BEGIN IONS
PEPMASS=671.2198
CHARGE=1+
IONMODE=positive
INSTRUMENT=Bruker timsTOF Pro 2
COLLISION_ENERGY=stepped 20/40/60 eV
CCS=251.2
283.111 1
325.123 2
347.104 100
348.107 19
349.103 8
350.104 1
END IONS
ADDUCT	[2M+Na]+
FORMULA	C15H20N2O4S
SMILES	C1Cc2cc(S(=O)(=O)N3CCCN(C(C)=O)CC3)ccc2O1
